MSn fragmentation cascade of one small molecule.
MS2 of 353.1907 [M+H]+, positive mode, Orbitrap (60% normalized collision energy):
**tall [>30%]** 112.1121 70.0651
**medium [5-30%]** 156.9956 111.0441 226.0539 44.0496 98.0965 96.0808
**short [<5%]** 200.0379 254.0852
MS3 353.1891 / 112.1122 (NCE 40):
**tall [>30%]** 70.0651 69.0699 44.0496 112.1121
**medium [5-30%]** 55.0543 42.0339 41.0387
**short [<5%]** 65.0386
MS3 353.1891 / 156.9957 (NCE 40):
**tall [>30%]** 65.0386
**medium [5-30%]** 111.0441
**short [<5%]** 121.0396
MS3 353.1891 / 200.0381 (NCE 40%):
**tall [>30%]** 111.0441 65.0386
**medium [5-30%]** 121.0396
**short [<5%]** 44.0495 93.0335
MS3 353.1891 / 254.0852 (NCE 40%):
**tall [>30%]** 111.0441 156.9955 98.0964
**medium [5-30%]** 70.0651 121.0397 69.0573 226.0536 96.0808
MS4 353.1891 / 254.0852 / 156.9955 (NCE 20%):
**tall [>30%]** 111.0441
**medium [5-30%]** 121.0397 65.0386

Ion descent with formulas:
C18H29N2O3S+, minus C11H15NO3S gives C7H14N+
C18H29N2O3S+, minus C12H24N2 gives C6H5O3S+
C18H29N2O3S+, minus C10H19N gives C8H10NO3S+
C18H29N2O3S+, minus C6H13N gives C12H16NO3S+, minus C6H11N gives C6H5O3S+
Elemental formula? C18H28N2O3S
What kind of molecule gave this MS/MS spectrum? Benzenoids > Benzene and substituted derivatives > Benzenesulfonamides
SMILES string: CC1CCN(CCC2CCCN2S(=O)(=O)c2cccc(O)c2)CC1
